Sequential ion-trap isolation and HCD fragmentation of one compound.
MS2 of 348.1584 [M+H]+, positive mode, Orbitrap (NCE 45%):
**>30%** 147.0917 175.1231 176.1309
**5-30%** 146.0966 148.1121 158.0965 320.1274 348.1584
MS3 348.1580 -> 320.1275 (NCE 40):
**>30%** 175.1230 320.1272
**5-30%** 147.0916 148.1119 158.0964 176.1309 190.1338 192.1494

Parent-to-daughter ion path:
C17H23ClN5O+ -(C2H4)-> C15H19ClN5O+
1. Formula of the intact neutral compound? C17H22ClN5O
2. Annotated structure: CCOc1nc(NCc2cc(C)nc(N3CCCC3)c2)ncc1Cl
